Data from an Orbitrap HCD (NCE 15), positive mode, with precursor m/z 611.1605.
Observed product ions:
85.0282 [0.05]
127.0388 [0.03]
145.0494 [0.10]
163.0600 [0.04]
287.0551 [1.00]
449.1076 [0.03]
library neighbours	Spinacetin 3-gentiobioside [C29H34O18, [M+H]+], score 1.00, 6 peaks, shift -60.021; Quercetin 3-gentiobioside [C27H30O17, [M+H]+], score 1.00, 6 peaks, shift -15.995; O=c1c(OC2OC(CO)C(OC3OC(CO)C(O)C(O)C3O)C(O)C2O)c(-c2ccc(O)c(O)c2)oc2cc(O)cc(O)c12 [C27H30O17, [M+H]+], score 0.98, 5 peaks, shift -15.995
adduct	[M+H]+
candidate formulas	C27H30O16 (-0.3 ppm), C27H29F2N2O10P (+0.7 ppm), C21H27Cl2F3N10O4 (-2.2 ppm); 502 CHNOPSFCl formulas within 5 ppm
formula	C27H30O16
fragments	287.0551 C15H11O6+, 145.0494 C6H9O4+, 85.0282 C4H5O2+
smiles	O=c1c(OC2OC(COC3OC(CO)C(O)C(O)C3O)C(O)C(O)C2O)c(-c2ccc(O)cc2)oc2cc(O)cc(O)c12
name	Kaempferol 3-O-gentiobioside
